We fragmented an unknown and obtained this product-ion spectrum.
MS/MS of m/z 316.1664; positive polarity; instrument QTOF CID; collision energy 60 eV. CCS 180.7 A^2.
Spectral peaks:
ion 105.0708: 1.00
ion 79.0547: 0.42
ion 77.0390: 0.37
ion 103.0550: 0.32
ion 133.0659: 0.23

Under [M+H]+, neutral M equals 316.1664 - 1.0073 = 315.1591 Da.
Only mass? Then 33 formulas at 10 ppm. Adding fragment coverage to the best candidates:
C10H21N9OS +0.5 ppm, 100%
C14H22FN3O4 -1.0 ppm, 100%
C15H26NO4P -2.6 ppm, 100%
C17H21N3O3 +2.6 ppm, 100%
C15H23F2N3S +3.3 ppm, 100%
Rather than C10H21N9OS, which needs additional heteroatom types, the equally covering C17H21N3O3 is selected (+2.6 ppm, RDBE 9).
Identify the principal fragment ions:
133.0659 C9H9O+, loss of C8H13N3O2
105.0708 C8H9+, loss of C9H13N3O3
103.0550 C8H7+, loss of C9H15N3O3
77.0390 C6H5+, loss of C11H17N3O3; phenyl
Annotation: c1c(C)cc(C(=O)NCC(=O)N(C)c2c(C)noc2C)cc1C, C17H21N3O3
